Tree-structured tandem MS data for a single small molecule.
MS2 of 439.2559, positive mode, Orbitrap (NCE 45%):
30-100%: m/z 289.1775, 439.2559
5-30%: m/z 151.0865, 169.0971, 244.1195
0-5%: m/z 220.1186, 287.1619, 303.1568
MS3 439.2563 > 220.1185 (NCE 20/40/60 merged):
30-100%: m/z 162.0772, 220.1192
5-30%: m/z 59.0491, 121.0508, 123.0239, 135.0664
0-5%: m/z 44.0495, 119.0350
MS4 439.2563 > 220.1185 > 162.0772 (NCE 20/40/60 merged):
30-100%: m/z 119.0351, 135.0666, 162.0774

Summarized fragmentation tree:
C22H31N8O2+ -(C12H17N3O)-> C10H14N5O+ -(C3H6O)-> C7H8N5+
Precursor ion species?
[M+H]+
So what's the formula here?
C22H30N8O2
2D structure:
COCCn1cnc2c(N3CC4CN(C(=O)c5cc(C(C)(C)C)[nH]n5)CC4C3)ncnc21
